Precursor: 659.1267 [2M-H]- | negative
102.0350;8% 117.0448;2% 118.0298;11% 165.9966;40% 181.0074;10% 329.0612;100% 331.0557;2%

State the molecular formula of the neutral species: C16H14N2O4S
Q: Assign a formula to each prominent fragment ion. 181.0074 C7H5N2O2S-, 165.9966 C7H4NO2S-, 102.0350 C7H4N-
Q: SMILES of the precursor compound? N#Cc1ccc(S(=O)(=O)NC(Cc2ccccc2)C(=O)O)cc1
Which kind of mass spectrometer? Bruker timsTOF Pro 2
Which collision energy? 20/40/60 eV combined
CCS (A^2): 238.7
